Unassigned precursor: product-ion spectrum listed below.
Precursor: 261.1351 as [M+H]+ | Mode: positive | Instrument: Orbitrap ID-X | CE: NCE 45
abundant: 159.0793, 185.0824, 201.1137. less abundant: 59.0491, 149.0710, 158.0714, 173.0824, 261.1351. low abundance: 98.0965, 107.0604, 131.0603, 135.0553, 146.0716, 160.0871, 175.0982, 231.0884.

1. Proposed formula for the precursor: C13H17N4O2+
2. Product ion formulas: 231.0884 C11H11N4O2+; 201.1137 C11H13N4+; 185.0824 C10H9N4+; 173.0824 C9H9N4+; 159.0793 C9H9N3+; 158.0714 C9H8N3+; 149.0710 C8H9N2O+; 59.0491 C3H7O+
3. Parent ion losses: C4H8O2 (C4H8O2) to 173.0824
4. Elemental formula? C13H16N4O2
5. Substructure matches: amide, methoxy, pyridine, imidazole
6. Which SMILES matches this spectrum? COC(C)C(=O)NCc1ccnc(-n2ccnc2)c1
